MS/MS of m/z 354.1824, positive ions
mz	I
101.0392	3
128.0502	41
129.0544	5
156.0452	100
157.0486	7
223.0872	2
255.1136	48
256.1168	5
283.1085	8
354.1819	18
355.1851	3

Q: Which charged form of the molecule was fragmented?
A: [M+H]+
Q: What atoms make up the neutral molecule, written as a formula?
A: C20H23N3O3
Q: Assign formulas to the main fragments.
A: 283.1085 C16H15N2O3+; 255.1136 C15H15N2O2+; 156.0452 C10H6NO+; 128.0502 C9H6N+
Q: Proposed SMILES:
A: COC1CC(C(=O)N2CCCC2)N(C(=O)c2cccc3ccncc23)C1
Q: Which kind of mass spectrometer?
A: Bruker timsTOF Pro 2
Q: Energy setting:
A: stepped 20/40/60 eV
Q: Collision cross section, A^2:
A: 184.8
